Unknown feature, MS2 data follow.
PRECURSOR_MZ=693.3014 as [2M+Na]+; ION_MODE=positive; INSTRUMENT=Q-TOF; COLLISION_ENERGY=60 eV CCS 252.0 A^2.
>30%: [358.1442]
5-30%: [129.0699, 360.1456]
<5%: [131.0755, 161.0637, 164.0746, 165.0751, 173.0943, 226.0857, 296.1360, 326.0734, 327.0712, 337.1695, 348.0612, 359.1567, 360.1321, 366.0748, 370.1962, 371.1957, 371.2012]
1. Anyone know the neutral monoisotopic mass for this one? 335.1555
2. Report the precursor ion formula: C36H50N2NaO6S2+
3. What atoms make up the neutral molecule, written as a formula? C18H25NO3S
4. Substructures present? amide, sulfone, benzene ring
5. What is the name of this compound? 6-methyl-4-[2-(1,2,3,4-tetrahydronaphthalen-2-yl)acetyl]-1lambda6,4-thiazepane-1,1-dione
6. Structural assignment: C1C(C)CS(=O)(=O)CCN1C(=O)CC1CCc2ccccc2C1
